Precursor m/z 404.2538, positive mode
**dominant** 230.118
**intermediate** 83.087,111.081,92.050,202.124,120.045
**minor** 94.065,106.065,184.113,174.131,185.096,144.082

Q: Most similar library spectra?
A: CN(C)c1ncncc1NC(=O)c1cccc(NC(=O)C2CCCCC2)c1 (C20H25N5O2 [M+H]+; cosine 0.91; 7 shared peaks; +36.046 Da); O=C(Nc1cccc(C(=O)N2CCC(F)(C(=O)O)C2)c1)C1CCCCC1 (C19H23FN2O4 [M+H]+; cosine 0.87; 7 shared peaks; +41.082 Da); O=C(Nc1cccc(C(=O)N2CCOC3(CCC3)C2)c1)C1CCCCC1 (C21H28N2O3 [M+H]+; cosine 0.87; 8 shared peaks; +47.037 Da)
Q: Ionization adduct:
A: [M+NH4]+
Q: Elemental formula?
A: C22H30N2O4
Q: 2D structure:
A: O=C(Nc1cccc(C(=O)N2CCOC3(CCOCC3)C2)c1)C1CCCCC1
Q: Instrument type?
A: Bruker timsTOF Pro 2
Q: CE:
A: 60 eV
Q: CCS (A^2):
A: 294.8
